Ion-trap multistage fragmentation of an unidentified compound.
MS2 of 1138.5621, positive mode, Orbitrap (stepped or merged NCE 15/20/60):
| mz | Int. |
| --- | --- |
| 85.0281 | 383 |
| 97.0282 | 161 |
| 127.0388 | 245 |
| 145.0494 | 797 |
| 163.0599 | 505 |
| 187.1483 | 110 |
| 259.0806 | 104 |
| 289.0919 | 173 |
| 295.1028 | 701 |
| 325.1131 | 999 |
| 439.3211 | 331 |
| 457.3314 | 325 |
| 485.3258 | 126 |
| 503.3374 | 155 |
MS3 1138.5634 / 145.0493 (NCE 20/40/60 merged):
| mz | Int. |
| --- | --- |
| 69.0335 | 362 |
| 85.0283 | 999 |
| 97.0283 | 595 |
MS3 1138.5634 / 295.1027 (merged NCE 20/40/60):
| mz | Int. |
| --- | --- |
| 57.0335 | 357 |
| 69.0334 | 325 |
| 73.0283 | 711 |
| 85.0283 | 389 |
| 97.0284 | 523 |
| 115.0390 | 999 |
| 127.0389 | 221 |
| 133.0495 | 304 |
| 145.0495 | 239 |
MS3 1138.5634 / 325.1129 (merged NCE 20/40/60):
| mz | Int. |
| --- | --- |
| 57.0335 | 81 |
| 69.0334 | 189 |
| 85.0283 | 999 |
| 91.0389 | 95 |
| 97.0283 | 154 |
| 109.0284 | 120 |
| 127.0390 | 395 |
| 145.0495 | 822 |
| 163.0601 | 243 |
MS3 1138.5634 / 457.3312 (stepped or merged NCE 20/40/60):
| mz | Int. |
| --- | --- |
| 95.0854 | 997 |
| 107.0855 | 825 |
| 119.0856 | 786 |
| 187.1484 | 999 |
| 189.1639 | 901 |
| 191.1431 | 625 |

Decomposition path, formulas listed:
C53H88NO25+, minus C47H79NO21 gives C6H9O4+
Adduct: [M+NH4]+
Formula: C53H84O25
Class: Terpene glycosides
Np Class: Terpenoids > Triterpenoids
Name: Saponarioside G
Smiles: CC1(C)CCC2(C(=O)OC3OC(COC4OC(CO)C(O)C(O)C4O)C(O)C(OC4OC(CO)C(O)C(O)C4O)C3O)C(O)CC3(C)C(=CCC4C5(C)CCC(OC6OCC(O)C(O)C6O)C(C)(C(=O)O)C5CCC43C)C2C1
Main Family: Caryophyllaceae
